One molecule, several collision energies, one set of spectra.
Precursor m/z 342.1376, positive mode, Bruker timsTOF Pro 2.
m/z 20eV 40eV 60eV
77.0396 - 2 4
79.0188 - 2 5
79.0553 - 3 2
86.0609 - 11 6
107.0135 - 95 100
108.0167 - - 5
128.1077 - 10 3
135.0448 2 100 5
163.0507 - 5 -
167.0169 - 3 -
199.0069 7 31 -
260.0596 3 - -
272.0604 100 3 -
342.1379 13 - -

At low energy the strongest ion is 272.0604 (C11H14NO5S+), but at high energy 107.0135 (C6H3O2+) outgrows it.
Which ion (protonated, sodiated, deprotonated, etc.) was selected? [M+H]+. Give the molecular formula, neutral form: C16H23NO5S. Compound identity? 2-tert-butyl-4-(2,3-dihydro-1,4-benzodioxine-5-sulfonyl)morpholine. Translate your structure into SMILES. CC(C)(C)C1CN(S(=O)(=O)c2cccc3c2OCCO3)CCO1.
